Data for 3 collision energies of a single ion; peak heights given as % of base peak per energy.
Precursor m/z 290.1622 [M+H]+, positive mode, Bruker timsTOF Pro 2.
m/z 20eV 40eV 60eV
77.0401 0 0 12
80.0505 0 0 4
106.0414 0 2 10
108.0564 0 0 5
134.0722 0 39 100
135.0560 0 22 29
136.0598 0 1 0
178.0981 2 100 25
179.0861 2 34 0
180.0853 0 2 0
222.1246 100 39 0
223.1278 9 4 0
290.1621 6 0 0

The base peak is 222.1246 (C11H16N3O2+) when the collision energy is low and 134.0722 (C7H8N3+) when it is high.
Question: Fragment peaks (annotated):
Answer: 222.1246 C11H16N3O2+, 178.0981 C9H12N3O+, 135.0560 C7H7N2O+, 134.0722 C7H8N3+
Question: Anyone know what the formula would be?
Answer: C14H19N5O2
Question: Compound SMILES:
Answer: O=C(NCCn1ccnc1)c1n[nH]c2c1CC(C)OC2C
